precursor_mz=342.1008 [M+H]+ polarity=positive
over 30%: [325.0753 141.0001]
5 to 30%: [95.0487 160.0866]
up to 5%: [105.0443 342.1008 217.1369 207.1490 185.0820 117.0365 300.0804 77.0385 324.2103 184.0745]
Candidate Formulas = C9H18ClFN7O2P (+0.9 ppm), C9H17F5N3O3P (+2.2 ppm), C10H20ClN5O4S (+3.1 ppm), C16H15N5O2S (-3.3 ppm); 40 CHNOPSFCl formulas within 5 ppm
Formula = C16H15N5O2S
Fragments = 325.0753 C16H13N4O2S+, 160.0866 C9H10N3+, 141.0001 C6H5O2S+
Rdbe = 12
Groups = sulfonamide, guanidine, benzene ring, pyrimidine
Smiles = O=S(=O)(N=C(N)Nc1nc(C)c2ccccc2n1)c1ccccc1
Instrument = Orbitrap ID-X
Collision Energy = NCE 30%
